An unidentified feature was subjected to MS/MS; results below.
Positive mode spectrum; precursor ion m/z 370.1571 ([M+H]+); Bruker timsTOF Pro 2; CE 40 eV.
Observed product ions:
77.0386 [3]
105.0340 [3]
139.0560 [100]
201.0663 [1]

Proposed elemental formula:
C20H20FN3O3
Which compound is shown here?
N-[(3-fluoro-4-methoxyphenyl)methyl]-4-methoxy-N-methyl-1-phenyl-1H-pyrazole-3-carboxamide
Elucidated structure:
COc1ccc(CN(C)C(=O)c2nn(-c3ccccc3)cc2OC)cc1F
